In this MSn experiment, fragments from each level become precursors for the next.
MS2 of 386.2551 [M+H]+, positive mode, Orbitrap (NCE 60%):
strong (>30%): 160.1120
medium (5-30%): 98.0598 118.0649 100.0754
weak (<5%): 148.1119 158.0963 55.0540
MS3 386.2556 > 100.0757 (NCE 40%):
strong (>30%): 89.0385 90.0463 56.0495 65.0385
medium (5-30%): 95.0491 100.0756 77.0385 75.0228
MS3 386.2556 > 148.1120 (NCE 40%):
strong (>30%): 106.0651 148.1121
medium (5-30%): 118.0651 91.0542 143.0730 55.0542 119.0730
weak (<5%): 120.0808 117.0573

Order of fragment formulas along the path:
C21H32N5O2+ -(C16H22N4O)-> C5H10NO+
C21H32N5O2+ -(C11H18N4O2)-> C10H14N+
Empirical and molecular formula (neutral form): C21H31N5O2
2D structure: O=C(NCc1ccccc1N1CCCC1)N1CCN(C(=O)N2CCCC2)CC1
